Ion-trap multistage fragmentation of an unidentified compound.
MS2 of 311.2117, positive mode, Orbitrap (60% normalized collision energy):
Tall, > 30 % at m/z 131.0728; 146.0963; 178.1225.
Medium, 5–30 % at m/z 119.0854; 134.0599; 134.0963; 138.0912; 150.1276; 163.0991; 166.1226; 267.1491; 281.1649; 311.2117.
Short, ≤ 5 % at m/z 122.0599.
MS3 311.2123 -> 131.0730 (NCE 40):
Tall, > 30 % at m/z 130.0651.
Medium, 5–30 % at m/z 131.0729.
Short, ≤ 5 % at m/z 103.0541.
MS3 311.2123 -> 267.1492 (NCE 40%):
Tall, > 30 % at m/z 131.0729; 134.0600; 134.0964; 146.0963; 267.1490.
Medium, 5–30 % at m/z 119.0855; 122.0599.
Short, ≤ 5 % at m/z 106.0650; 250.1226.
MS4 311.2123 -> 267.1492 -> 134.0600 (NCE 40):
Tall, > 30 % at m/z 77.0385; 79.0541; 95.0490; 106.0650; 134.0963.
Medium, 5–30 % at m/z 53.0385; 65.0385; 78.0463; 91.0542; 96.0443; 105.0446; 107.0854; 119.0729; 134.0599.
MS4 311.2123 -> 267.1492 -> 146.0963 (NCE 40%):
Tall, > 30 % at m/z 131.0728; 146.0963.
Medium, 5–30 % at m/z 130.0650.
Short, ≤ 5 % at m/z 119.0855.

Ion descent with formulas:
C20H27N2O+ -(C11H18NO)-> C9H9N+
C20H27N2O+ -(C3H8)-> C17H19N2O+ -(C9H11N)-> C8H8NO+
C20H27N2O+ -(C3H8)-> C17H19N2O+ -(C7H7NO)-> C10H12N+
{"adduct": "[M+H]+", "formula": "C20H26N2O", "smiles": "CCN(CC)c1ccc(C=Nc2c(C)cc(C)cc2C)c(O)c1"}
